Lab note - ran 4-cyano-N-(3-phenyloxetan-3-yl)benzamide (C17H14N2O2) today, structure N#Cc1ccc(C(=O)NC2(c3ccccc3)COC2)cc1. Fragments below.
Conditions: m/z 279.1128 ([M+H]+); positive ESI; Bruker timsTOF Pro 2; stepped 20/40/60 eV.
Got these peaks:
30-100%:
102.0348 130.0308
5-30%:
103.0554 105.0710 115.0553 129.0458 133.0660 261.1031 279.1133
0-5%:
75.0244 77.0399 79.0554 91.0552 147.0561
Ion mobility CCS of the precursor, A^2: 169.0
